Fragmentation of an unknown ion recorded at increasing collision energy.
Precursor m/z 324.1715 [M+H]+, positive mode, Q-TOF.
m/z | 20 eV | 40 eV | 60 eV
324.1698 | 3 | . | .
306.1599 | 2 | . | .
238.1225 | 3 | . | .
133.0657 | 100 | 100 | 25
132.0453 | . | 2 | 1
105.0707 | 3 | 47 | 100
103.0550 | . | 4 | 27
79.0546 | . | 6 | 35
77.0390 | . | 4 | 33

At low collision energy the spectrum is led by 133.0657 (C9H9O+); at high energy, 105.0707 (C8H9+) takes over.
1. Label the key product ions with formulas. 133.0657 C9H9O+, 105.0707 C8H9+, 103.0550 C8H7+, 79.0546 C6H7+, 77.0390 C6H5+
2. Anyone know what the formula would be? C19H21N3O2
3. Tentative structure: Cc1ccc(C(=O)Nc2ccccc2CN2CCNC2=O)c(C)c1
4. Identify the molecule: 2,4-dimethyl-N-{2-[(2-oxoimidazolidin-1-yl)methyl]phenyl}benzamide
